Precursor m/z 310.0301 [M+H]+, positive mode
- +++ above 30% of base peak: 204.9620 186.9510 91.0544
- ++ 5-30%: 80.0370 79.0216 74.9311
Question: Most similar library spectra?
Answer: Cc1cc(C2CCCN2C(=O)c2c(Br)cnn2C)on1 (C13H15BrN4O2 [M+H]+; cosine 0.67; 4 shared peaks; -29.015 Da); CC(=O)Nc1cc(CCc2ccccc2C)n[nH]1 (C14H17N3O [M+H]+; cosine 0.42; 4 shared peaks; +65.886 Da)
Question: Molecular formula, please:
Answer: C11H12BrN5O
Question: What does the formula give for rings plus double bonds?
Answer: 8
Question: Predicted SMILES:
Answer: O=C(Nc1nc(C)cc(C)n1)c1nn(C)cc1Br
Question: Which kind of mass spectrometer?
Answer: Orbitrap ID-X
Question: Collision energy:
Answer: 60% (normalized)
